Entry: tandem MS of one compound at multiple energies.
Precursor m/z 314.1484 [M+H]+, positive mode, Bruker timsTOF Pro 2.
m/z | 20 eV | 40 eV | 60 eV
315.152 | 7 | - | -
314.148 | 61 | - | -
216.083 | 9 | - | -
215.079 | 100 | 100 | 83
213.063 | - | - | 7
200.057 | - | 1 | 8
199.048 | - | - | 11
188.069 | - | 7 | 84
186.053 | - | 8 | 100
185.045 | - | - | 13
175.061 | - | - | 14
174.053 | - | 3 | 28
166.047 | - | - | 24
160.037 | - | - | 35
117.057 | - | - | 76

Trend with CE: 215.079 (C10H10F3N2+) dominant early, 186.053 (C9H7F3N+) dominant late.
Molecular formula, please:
C15H18F3N3O
Connectivity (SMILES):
O=C(CN1CCc2ncc(C(F)(F)F)cc2C1)NCC1CC1
Title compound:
N-(cyclopropylmethyl)-2-[3-(trifluoromethyl)-5,6,7,8-tetrahydro-1,6-naphthyridin-6-yl]acetamide
